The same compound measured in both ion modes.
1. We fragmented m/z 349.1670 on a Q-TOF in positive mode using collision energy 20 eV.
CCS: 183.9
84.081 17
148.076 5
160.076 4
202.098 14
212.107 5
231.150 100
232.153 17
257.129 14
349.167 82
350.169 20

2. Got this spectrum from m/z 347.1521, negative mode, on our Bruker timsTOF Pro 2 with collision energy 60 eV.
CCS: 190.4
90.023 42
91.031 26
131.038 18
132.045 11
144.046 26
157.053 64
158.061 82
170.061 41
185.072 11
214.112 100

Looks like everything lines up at 348.1597 from 349.1670 as [M+H]+, 348.1594 from 347.1521 as [M-H]- neutral.
formula	C20H20N4O2
fragments	from the [M-H]- precursor, 214.112 C13H14N2O-, 170.061 C11H8NO-, 158.061 C10H8NO-, 144.046 C9H6NO-, 90.023 C5H2N2-
smiles	COc1ccc2[nH]cc(C3CCN(C(=O)c4cc(C#N)c[nH]4)CC3)c2c1
